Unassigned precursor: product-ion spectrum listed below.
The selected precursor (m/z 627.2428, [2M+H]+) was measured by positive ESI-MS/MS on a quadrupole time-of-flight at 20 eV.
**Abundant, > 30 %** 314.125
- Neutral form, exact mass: 313.1175
- Formula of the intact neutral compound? C15H15N5O3
- What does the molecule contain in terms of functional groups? amide, nitrile, benzene ring, pyrazole
- Structure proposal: CNC(=O)COc1ccc(NC(=O)c2ccn(CC#N)n2)cc1
